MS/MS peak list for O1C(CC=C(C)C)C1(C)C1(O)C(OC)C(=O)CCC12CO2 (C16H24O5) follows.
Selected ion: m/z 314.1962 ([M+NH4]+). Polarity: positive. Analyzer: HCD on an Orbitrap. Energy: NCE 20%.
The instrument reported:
Major	67.0539 123.0437 125.0958 155.0700
Moderate	95.0489 97.1009 99.0801 107.0852
